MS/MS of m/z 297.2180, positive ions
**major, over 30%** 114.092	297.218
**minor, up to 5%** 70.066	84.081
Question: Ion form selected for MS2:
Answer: [M+H]+
Question: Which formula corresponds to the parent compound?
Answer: C16H28N2O3
Question: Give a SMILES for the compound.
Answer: CC(C(=O)N1CCOC2(CCCCC2)C1)N1CCOCC1
Question: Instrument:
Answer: Bruker timsTOF Pro 2
Question: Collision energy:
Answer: stepped 20/40/60 eV
Question: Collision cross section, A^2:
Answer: 172.4
